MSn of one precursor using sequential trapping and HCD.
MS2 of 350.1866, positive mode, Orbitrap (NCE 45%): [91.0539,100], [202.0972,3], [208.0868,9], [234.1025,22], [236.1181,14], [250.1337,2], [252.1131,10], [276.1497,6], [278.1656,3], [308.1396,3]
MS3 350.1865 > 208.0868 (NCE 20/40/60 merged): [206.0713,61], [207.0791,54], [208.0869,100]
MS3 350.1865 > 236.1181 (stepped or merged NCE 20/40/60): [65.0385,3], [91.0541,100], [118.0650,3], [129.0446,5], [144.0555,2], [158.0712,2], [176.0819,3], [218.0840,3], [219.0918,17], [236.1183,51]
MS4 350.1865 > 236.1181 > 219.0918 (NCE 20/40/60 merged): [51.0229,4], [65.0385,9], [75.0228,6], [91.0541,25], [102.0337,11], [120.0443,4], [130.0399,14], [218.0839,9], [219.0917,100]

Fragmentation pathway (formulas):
C21H24N3O2+ -(C8H14O2)-> C13H10N3+
C21H24N3O2+ -(C6H10O2)-> C15H14N3+ -(H3N)-> C15H11N2+
State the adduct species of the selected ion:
[M+H]+
Which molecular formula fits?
C21H23N3O2
Output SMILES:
CCOC(=O)c1nc(N(Cc2ccccc2)C(C)C)c2ccccc2n1
